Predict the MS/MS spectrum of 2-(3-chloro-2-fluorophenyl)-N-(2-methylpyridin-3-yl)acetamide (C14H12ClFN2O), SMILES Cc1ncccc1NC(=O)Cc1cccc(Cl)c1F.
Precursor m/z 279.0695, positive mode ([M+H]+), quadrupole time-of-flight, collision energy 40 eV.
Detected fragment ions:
82.0667 [15] 92.0501 [5] 108.0691 [10] 109.0769 [100] 110.0610 [9] 135.0564 [9] 143.0069 [22] [C7H5ClF+] 261.0611 [3] [C14H11ClFN2+] 279.0707 [8] [C14H13ClFN2O+]
Collision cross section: 161.7
